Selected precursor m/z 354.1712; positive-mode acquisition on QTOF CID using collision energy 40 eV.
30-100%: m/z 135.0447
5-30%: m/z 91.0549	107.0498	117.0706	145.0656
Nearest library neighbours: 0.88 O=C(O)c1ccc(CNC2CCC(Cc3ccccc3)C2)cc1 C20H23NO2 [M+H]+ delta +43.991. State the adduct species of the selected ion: [M+H]+. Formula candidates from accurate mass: C21H23NO4 (+3.4 ppm), C15H32NO2PS2 (+7.7 ppm), C18H25ClFN3O (-8.8 ppm), C11H24ClF4N5O (+9.5 ppm); 49 CHNOPSFCl formulas within 10 ppm. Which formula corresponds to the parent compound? C21H23NO4. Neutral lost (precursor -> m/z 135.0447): C13H17NO2. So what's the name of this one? 4-{[N-methyl-1-(2-phenyloxan-3-yl)formamido]methyl}benzoic acid. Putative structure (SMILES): c1ccc(C2OCCCC2C(=O)N(C)Cc2ccc(C(=O)O)cc2)cc1.
